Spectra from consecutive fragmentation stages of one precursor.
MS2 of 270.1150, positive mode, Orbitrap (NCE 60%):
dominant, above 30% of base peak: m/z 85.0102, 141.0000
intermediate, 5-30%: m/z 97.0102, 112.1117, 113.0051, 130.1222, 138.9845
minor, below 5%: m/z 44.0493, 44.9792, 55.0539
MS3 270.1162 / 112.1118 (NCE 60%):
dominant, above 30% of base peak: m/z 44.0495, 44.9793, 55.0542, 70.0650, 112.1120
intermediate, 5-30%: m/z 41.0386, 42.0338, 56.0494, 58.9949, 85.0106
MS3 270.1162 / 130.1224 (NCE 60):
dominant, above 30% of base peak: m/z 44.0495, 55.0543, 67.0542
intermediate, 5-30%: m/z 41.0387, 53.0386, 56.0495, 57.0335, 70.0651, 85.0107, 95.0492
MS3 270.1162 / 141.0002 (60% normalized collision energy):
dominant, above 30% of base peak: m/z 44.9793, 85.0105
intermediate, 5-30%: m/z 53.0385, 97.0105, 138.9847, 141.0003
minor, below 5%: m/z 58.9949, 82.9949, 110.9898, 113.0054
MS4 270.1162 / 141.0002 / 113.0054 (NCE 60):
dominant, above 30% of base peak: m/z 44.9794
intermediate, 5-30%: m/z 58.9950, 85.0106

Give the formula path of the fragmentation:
C13H20NO3S+, minus C6H6O3S gives C7H14N+
C13H20NO3S+, minus C6H4O2S gives C7H16NO+
C13H20NO3S+, minus C7H15NO gives C6H5O2S+, minus CO gives C5H5OS+
ADDUCT	[M+H]+
FORMULA	C13H19NO3S
SMILES	c1(CN2CCCCCC2CO)ccsc1C(=O)O
